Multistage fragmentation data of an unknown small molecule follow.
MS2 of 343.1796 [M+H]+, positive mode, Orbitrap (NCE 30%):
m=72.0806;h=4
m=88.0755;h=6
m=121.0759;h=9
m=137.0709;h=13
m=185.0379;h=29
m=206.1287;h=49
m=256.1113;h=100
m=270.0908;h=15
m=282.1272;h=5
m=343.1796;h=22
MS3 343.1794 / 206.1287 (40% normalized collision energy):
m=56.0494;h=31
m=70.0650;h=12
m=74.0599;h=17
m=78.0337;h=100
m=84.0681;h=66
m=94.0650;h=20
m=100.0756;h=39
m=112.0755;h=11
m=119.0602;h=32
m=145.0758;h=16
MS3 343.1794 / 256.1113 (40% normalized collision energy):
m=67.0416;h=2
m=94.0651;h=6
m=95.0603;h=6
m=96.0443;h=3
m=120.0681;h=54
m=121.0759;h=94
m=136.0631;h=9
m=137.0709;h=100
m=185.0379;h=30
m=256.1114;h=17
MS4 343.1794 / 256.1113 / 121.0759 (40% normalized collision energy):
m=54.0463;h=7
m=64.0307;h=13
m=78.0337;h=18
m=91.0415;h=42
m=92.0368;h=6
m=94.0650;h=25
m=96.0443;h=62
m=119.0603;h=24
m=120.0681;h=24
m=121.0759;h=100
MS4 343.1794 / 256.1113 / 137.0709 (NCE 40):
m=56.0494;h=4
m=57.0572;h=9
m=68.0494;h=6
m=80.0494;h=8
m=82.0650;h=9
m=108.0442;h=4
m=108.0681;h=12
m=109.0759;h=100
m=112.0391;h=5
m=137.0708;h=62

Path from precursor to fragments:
C15H27N4O3S+, minus C4H11NO2S gives C11H16N3O+
C15H27N4O3S+, minus C4H9NO gives C11H18N3O2S+, minus C4H9NO2S gives C7H9N2+
Which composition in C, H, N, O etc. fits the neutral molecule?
C15H26N4O3S
Structure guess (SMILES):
c1cc(S(=O)(=O)N(CC)CC)cnc1N1CCN(CCO)CC1
Compound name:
N,N-diethyl-6-[4-(2-hydroxyethyl)-1-piperazinyl]-3-pyridinesulfonamide
